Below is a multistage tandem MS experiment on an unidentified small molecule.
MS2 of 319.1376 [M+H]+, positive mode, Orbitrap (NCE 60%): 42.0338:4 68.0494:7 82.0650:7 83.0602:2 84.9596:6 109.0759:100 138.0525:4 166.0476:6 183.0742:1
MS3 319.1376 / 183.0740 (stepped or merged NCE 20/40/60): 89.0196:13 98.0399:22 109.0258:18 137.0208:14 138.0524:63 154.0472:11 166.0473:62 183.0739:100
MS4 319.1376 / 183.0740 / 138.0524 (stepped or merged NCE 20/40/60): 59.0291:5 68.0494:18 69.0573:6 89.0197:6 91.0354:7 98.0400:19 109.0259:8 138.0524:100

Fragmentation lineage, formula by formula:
C13H18F3N4O2+, minus C7H8N2O gives C6H10F3N2O+, minus CH3NO gives C5H7F3N+
Formula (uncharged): C13H17F3N4O2. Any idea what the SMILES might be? CC(C(=O)N1CC(C(N)=O)C(C(F)(F)F)C1)c1cnn(C)c1.
